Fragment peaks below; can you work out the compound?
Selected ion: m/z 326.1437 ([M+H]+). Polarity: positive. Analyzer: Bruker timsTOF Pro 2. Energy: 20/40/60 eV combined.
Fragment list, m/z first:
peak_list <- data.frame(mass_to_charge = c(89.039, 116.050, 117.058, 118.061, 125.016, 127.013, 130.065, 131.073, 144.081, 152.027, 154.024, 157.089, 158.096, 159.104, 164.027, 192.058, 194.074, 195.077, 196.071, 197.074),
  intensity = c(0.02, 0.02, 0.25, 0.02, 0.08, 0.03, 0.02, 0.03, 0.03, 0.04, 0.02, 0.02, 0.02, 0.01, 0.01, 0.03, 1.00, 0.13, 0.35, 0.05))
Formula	C16H21ClFN3O
Smiles	c1(CN2CC(F)CC2C(N)=O)c(Cl)cccc1N1CCCC1
